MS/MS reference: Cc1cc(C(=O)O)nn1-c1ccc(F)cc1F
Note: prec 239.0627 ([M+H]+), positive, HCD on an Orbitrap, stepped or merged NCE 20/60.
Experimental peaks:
239.0624	100	C11H9F2N2O2+
178.0337	49	C9H4F2N2+
152.0305	14
125.0196	5
166.0463	5
146.0400	4
221.0522	4	C11H7F2N2O+
173.0511	3	C10H6FN2+
151.0227	3
139.0353	2
191.0415	2	C10H5F2N2+
154.0455	2
